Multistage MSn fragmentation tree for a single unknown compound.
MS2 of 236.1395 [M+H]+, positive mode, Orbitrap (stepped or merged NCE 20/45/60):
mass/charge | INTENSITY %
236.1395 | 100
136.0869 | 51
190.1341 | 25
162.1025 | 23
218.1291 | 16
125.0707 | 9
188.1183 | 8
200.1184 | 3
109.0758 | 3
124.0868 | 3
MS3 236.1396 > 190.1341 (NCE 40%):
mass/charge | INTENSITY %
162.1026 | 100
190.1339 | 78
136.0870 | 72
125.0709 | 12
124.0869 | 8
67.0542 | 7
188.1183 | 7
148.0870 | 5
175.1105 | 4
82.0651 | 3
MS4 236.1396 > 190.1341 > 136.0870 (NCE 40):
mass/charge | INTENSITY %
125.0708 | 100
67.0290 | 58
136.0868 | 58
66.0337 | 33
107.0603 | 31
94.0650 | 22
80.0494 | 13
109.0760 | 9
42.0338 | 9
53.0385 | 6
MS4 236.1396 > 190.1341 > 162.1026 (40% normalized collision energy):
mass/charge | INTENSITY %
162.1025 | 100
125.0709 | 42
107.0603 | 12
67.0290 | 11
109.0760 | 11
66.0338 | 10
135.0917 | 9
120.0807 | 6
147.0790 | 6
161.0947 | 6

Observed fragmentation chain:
C12H18N3O2+ -(CH2O2)-> C11H16N3+ -(C4H6)-> C7H10N3+
C12H18N3O2+ -(CH2O2)-> C11H16N3+ -(C2H4)-> C9H12N3+
Which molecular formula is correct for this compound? C12H17N3O2. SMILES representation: Cc1cc(C)nc(N2CCC(C(=O)O)CC2)n1. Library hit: 1-(4,6-dimethylpyrimidin-2-yl)piperidine-4-carboxylic acid.
